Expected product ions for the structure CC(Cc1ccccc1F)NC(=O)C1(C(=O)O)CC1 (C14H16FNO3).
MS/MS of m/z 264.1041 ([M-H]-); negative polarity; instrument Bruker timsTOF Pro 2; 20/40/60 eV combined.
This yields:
	mz 84.0449 i 100
	mz 109.0456 i 19
	mz 132.0820 i 3
	mz 157.0655 i 9
	mz 200.1080 i 14
	mz 264.1040 i 57
CCS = 162.8
